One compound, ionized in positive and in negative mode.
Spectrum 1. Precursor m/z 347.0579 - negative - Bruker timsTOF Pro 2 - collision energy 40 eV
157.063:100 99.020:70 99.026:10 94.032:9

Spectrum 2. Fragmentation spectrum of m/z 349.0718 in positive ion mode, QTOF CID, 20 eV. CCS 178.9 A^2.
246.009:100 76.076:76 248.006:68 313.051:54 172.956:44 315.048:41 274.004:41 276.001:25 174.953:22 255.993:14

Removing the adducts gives 348.0652 from 347.0579 as [M-H]-; 348.0645 from 349.0718 as [M+H]+.
- Chemical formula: C14H18Cl2N2O4
- Fragment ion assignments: from the [M-H]- precursor, 157.063 C6H9N2O3-, 94.032 C5H4NO-
- Resolved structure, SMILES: CC(CO)NC(=O)C(NC(=O)c1cc(Cl)ccc1Cl)C(C)O
